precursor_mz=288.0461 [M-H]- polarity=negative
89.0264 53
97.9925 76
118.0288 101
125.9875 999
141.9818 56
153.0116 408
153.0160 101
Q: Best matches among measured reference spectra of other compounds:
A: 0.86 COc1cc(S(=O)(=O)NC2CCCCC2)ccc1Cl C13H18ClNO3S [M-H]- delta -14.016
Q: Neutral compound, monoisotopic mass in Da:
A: 289.0539
Q: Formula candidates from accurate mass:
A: C12H16ClNO3S (-2.0 ppm), C11H13F2N3S2 (+5.1 ppm), C8H18Cl2N3O2P (+6.9 ppm); 52 CHNOPSFCl formulas within 10 ppm
Q: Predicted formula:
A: C12H16ClNO3S
Q: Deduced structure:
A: COc1cc(S(=O)(=O)NC2CCCC2)ccc1Cl
Q: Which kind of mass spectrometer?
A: Bruker timsTOF Pro 2
Q: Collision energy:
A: 60 eV
Q: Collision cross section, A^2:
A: 165.8
